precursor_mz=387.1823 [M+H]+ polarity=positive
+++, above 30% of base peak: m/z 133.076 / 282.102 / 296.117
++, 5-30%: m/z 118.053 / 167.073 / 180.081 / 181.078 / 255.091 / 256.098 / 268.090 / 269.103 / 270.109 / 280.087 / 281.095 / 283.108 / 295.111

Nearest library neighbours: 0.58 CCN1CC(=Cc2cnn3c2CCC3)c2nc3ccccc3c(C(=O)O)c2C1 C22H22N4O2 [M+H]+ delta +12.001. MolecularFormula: C23H22N4O2. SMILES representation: CCN1CC(=Cc2cc(C#N)n(C)c2C)c2nc3ccccc3c(C(=O)O)c2C1. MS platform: Bruker timsTOF Pro 2. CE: 60 eV. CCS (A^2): 204.0.
